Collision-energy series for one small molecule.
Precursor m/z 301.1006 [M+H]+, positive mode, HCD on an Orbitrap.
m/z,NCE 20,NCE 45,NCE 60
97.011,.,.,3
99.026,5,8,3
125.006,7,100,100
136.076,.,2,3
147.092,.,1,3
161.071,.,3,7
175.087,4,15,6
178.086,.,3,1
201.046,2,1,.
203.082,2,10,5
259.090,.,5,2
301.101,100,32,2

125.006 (C6H5OS+) becomes the base peak at high energy, while 301.101 (C16H17N2O2S+) holds that role at low energy.
Which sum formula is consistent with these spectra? C16H16N2O2S. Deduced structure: c1cc(C)c(C(=O)Nc2ccc3c(c2)CCC(=O)N3C)s1.
